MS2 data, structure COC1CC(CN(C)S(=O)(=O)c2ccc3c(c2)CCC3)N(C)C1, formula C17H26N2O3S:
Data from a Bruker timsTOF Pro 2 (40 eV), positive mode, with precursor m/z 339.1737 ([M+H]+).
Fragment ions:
strong (>30%): 128.107 [C7H14NO+] 96.082 [C6H10N+]
medium (5-30%): 114.092 [C6H12NO+] 94.066 [C6H8N+] 82.065 [C5H8N+]
weak (<5%): 81.058 [C5H7N+] 85.065 [C5H9O+] 100.076 [C5H10NO+] 117.071 [C9H9+] 80.050 [C5H6N+] 181.032 [C9H9O2S+] 339.175 [C17H27N2O3S+]
Ion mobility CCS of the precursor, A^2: 177.8
